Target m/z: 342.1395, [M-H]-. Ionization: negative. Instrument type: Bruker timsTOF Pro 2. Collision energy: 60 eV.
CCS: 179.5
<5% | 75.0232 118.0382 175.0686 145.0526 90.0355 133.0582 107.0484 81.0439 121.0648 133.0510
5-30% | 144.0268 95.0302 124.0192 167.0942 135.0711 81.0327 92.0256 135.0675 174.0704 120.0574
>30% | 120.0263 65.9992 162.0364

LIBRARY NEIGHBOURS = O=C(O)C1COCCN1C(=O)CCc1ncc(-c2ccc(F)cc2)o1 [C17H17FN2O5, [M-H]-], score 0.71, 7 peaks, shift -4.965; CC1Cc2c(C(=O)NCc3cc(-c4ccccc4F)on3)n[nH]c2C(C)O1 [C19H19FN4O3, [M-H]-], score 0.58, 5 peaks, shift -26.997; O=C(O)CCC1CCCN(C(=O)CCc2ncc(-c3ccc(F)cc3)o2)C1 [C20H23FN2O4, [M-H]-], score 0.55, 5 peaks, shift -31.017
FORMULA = C17H18FN5O2
FRAGMENTS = 167.0942 C7H11N4O-, 162.0364 C9H5FNO-, 144.0268 C9H3FN-, 135.0675 C6H7N4-, 124.0192 C9H2N-, 95.0302 C6H4F-, 92.0256 C4H2N3-, 75.0232 C6H3-
SMILES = COC1CN(Cc2ncc(-c3cccc(F)c3)o2)CC1c1c[nH]nn1
